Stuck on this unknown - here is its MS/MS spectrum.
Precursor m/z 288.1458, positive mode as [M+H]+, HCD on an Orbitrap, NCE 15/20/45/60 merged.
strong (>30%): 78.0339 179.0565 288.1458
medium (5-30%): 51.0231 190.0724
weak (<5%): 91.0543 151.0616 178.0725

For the [M+H]+ case the neutral comes to 288.1458 - 1.0073 = 287.1385 Da.
Exam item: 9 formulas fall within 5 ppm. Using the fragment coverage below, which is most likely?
C14H17N5O2 +1.0 ppm, 100%
C14H25NOS2 +2.7 ppm, 100%
C9H18ClN9 +4.0 ppm, 67%
Tied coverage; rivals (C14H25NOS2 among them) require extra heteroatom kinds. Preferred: C14H17N5O2, +1.0 ppm, RDBE 9.
Working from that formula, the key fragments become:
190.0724 C8H8N5O+, loss of C6H10O
178.0725 C7H8N5O+, loss of C7H10O
78.0339 C5H4N+, loss of C9H14N4O2
51.0231 C4H3+, loss of C10H15N5O2
Proposed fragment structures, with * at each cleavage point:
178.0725 *N(*)C(=O)c1ccnc2c1nnn2C
This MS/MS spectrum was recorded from Cn1nnc2c(C(=O)N3CCC4(CCOC4)C3)ccnc21, which has the formula C14H17N5O2.
